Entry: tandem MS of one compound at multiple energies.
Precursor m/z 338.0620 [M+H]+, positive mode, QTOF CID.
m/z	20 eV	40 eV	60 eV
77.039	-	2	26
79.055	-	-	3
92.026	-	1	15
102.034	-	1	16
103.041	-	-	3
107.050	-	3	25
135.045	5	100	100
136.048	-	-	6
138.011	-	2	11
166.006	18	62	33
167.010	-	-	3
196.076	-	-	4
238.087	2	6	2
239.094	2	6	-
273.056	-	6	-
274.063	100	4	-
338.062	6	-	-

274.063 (C15H13ClNO2+) rules the low-energy spectrum, and 135.045 (C8H7O2+) rules the high-energy one.
1. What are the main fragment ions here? 274.063 C15H13ClNO2+; 166.006 C8H5ClNO+; 138.011 C7H5ClN+; 135.045 C8H7O2+; 107.050 C7H7O+; 102.034 C7H4N+; 77.039 C6H5+
2. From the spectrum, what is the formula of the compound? C16H16ClNO3S
3. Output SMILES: c1(NC(=O)c2ccc(OC)cc2)ccc(Cl)c(CS(C)=O)c1
